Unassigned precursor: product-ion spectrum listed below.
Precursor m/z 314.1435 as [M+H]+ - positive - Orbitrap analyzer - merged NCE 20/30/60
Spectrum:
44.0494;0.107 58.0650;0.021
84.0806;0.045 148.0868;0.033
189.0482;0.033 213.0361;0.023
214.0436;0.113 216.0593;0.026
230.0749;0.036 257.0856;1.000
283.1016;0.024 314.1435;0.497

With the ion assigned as [M+H]+, the free molecule has mass 314.1435 - 1.0073 = 313.1362.
Mass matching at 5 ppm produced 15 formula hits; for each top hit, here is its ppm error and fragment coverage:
C10H18F3N5O3 +0.2 ppm, 96%
C16H19N5S +0.3 ppm, 100%
C15H21ClFN3O +1.6 ppm, 98%
C14H21FN3O2P +2.2 ppm, 97%
C8H23N7O2S2 +2.4 ppm, 87%
Equal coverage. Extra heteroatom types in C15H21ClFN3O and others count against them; C16H19N5S stands (+0.3 ppm, RDBE 10).
Breaking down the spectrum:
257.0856 C13H13N4S+, loss of C3H7N
214.0436 C11H8N3S+, loss of C5H12N2
84.0806 C5H10N+, loss of C11H10N4S
44.0494 C2H6N+, loss of C14H14N4S
Interpreted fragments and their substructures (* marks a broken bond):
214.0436 *c1ncnc2c1sc1nc(C)cc(C)c12
84.0806 *CCN(C)CC*
On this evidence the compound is 7,9-dimethyl-4-(4-methylpiperazino)pyrido[3',2':4,5]thieno[3,2-d]pyrimidine (C16H19N5S), SMILES Cc1cc(C)c2c(n1)sc1c(N3CCN(C)CC3)ncnc12.
